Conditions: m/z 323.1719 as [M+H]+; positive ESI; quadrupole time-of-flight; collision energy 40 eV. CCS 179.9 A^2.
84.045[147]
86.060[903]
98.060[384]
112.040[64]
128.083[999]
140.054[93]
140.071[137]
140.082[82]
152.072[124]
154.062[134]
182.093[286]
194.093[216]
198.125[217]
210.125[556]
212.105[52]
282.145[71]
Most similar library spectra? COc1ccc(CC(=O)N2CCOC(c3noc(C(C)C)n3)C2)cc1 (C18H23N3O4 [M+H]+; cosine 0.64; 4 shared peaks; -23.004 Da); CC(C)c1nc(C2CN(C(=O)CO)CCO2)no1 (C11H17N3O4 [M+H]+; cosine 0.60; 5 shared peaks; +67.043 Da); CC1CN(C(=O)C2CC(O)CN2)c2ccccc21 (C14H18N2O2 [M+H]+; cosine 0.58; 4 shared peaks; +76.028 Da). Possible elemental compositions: C15H28ClFN2S (+0.1 ppm), C15H22N4O4 (+1.6 ppm), C13H24F2N4OS (+2.3 ppm), C15H30O3S2 (+3.1 ppm); 28 CHNOPSFCl formulas within 10 ppm. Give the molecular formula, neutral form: C15H22N4O4. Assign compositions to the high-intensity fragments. 210.125 C10H16N3O2+, 182.093 C8H12N3O2+, 128.083 C5H10N3O+, 98.060 C5H8NO+, 86.060 C4H8NO+. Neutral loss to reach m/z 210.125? C5H7NO2. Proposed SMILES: CC(=O)N1CC(C(=O)N2CCOC(c3noc(C(C)C)n3)C2)C1.
